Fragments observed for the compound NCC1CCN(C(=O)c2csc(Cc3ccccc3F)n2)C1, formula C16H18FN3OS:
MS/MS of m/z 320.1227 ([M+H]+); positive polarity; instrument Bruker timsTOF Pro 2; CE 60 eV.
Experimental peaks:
Big peaks (above 30% of base peak): 109.045 [C7H6F+] / 152.009 | Mid-size peaks (5-30%): 141.017 / 192.028 [C10H7FNS+] / 220.023 [C11H7FNOS+] | Small peaks (below 5%): 83.029 / 84.976 / 121.045 / 126.002 [C5H4NOS+] / 134.040 / 148.057 / 159.044 / 165.017 / 191.021 [C10H6FNS+]
